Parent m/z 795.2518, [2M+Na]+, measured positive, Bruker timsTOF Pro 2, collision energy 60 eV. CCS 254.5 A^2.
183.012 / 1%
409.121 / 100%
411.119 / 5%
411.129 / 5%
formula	C20H22N2O4S
groups	amide, sulfone, benzene ring, piperidine
name	1-(2-methanesulfonylbenzoyl)-N-phenylpiperidine-3-carboxamide
smiles	C1C(C(=O)Nc2ccccc2)CCCN1C(=O)c1ccccc1S(C)(=O)=O
